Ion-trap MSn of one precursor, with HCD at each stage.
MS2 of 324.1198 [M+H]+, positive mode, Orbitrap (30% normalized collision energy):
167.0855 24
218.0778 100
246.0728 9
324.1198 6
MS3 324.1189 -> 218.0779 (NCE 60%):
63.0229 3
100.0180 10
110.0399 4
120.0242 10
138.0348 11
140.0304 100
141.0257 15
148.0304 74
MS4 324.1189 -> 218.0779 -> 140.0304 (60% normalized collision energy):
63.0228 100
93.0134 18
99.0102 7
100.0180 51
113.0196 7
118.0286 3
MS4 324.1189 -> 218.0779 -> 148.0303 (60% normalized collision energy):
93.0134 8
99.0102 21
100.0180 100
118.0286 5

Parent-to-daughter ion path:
C20H16F2NO+ -(C7H6O)-> C13H10F2N+ -(C6H6)-> C7H4F2N+
From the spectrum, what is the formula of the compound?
C20H15F2NO
Proposed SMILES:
O=C(Nc1c(F)cccc1F)C(c1ccccc1)c1ccccc1
What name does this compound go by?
N-(2,6-difluorophenyl)-2,2-diphenylacetamide
